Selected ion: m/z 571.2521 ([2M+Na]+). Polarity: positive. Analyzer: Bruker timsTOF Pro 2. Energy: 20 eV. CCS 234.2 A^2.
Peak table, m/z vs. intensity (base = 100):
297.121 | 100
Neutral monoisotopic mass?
274.1317
Formula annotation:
C15H18N2O3
